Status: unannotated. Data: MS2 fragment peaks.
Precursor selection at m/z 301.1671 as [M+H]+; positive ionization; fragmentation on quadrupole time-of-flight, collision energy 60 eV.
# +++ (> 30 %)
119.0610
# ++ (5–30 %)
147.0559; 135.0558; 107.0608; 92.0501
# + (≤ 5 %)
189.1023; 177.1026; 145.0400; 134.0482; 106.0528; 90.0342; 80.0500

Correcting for [M+H]+, the parent compound comes out at 301.1671 - 1.0073 = 300.1598 Da.
At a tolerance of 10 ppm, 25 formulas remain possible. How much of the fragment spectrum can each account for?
C13H21FN4O3 +0.2 ppm, 92%
C14H25N2O3P -1.5 ppm, 92%
C16H20N4O2 +4.0 ppm, 99%
C13H24N4O2S -7.2 ppm, 92%
C9H17FN10O +9.1 ppm, 98%
Result: C16H20N4O2 (+4.0 ppm, RDBE 9). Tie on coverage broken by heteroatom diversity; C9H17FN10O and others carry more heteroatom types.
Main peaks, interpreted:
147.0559 C8H7N2O+, loss of C8H14N2O
135.0558 C7H7N2O+, loss of C9H14N2O
119.0610 C7H7N2+, loss of C9H14N2O2
107.0608 C6H7N2+, loss of C10H14N2O2
Cleavage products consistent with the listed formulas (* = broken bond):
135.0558 *n1c(=O)n(*)c2ccccc21
Structure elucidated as CCCc1noc(Cn2c(=O)n(CCC)c3ccccc32)n1; its formula is C16H20N4O2.
